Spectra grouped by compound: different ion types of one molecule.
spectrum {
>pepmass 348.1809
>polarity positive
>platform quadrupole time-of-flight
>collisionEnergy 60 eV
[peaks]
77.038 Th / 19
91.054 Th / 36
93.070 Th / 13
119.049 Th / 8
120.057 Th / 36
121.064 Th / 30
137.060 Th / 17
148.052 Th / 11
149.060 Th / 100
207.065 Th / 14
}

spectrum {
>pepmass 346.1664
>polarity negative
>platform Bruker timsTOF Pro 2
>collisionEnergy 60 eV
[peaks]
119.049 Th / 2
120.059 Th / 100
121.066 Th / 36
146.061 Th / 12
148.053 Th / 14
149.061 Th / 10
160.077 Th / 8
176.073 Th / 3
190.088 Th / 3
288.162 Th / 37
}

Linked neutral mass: 347.1736 from 348.1809 as [M+H]+, 347.1737 from 346.1664 as [M-H]-
Question: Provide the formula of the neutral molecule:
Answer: C19H25NO5
Question: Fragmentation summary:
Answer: from the [M-H]- precursor, 288.162 C17H22NO3-, 148.053 C9H8O2-, 146.061 C9H8NO-, 121.066 C8H9O-, 120.059 C8H8O-
Question: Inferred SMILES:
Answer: c1(C(=O)N2CCOC3CCCCC32)cc(C)c(OCC(=O)O)c(C)c1
